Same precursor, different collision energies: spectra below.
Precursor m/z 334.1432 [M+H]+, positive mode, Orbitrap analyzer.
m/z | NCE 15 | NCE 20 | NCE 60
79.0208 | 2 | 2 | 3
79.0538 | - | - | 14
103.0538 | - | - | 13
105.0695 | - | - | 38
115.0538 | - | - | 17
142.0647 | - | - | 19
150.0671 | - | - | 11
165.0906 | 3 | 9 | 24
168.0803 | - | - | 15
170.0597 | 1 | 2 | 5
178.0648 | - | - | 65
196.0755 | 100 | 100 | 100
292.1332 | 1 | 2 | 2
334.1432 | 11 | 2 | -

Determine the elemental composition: C21H19NO3
Propose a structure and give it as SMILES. COc1ccc(C2CC(=O)Nc3ccc4ccccc4c32)c(OC)c1
